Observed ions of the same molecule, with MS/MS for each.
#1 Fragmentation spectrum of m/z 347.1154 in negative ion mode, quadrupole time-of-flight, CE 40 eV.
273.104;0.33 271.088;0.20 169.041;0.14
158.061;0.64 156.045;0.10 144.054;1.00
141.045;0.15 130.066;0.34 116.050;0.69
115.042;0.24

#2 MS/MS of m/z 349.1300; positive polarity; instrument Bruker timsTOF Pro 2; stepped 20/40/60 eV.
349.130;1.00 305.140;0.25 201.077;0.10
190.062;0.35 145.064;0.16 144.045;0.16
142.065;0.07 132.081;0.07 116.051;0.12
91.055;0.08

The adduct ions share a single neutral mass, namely 348.1227 from 347.1154 as [M-H]-, 348.1227 from 349.1300 as [M+H]+.
What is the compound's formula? C19H16N4O3
Major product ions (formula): from the [M-H]- precursor, 158.061 C10H8NO-; 156.045 C10H6NO-; 130.066 C9H8N-; 116.050 C8H6N-
Name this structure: 2-[4-(1H-1,2,3-triazol-1-yl)benzoyl]-1,2,3,4-tetrahydroisoquinoline-3-carboxylic acid
Predicted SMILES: n1(-c2ccc(C(=O)N3Cc4ccccc4CC3C(=O)O)cc2)ccnn1
